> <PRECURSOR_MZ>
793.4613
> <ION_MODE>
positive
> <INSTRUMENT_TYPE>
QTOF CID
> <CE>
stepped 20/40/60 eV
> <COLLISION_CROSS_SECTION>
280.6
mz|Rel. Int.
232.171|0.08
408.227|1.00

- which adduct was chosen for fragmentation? [2M+Na]+
- Based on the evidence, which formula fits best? C22H31N3O3
- Functional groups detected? tertiary amine, benzene ring, piperidine
- Enter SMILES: CCc1cccc(OCCN2CCCCC2c2nnc(C3CCOCC3)o2)c1
- Assigned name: 1-[2-(3-ethylphenoxy)ethyl]-2-[5-(oxan-4-yl)-1,3,4-oxadiazol-2-yl]piperidine
